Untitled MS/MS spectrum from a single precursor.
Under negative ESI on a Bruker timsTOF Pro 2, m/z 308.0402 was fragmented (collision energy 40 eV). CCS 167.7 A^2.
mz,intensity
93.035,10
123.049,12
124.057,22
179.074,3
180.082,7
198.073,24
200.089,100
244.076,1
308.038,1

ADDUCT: [M-H]-
FORMULA: C14H12FNO4S
SMILES: Cc1ccc(NS(=O)(=O)c2ccc(C(=O)O)cc2)cc1F
